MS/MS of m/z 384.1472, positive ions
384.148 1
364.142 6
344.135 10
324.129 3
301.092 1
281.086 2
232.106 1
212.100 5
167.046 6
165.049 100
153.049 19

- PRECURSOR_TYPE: [M+H]+
- Neutral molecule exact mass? 383.1392
- What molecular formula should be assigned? C17H20F3N5S
- Formula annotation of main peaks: 364.142 C17H20F2N5S+; 344.135 C17H19FN5S+; 212.100 C10H12F2N3+; 165.049 C8H9N2S+; 153.049 C7H9N2S+
- Putative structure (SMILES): Cc1cn2c(CNCC3CCc4nc(C(F)(F)F)cn4C3)c(C)nc2s1
- Instrument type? Bruker timsTOF Pro 2
- Energy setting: 40 eV
- CCS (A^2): 174.0
